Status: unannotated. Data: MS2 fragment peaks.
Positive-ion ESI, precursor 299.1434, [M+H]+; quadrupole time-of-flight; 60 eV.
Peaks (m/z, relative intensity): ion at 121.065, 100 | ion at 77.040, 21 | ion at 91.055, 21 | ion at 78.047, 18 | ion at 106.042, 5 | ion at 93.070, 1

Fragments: 121.065 C8H9O+; 106.042 C7H6O+; 91.055 C7H7+; 78.047 C6H6+; 77.040 C6H5+
Diagnostic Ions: 121.065 = methoxybenzyl; 91.055 = benzyl/tropylium; 77.040 = phenyl
Formula: C14H22N2O3S
Smiles: COc1ccc(CNS(=O)(=O)N2CCCC(C)C2)cc1
Name: N-[(4-methoxyphenyl)methyl]-3-methylpiperidine-1-sulfonamide
